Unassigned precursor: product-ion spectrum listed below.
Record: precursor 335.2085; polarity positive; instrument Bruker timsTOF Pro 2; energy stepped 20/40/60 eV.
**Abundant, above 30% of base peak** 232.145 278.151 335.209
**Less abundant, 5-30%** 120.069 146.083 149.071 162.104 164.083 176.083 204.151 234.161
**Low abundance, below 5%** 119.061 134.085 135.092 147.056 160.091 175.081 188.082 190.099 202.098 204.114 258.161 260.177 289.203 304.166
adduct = [M+H]+
neutral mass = 334.2005
precursor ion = C17H27N4O3+
fragments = 278.151 C14H20N3O3+, 232.145 C13H18N3O+, 120.069 C7H8N2+
formula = C17H26N4O3
rdbe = 7
groups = carboxylic acid, amide, tertiary amine, pyridine, piperazine
smiles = CC(C)CC(NC(=O)c1ccnc(N2CCN(C)CC2)c1)C(=O)O
